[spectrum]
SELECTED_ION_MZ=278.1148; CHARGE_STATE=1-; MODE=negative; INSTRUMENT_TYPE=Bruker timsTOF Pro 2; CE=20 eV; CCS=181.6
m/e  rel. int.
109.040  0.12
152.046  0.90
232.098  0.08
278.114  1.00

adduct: [M-H]-
formula: C13H17N3O4
smiles: Cn1nc(C(=O)NCC(C(=O)O)C2CCC2)ccc1=O
name: 2-cyclobutyl-3-[(1-methyl-6-oxo-1,6-dihydropyridazin-3-yl)formamido]propanoic acid
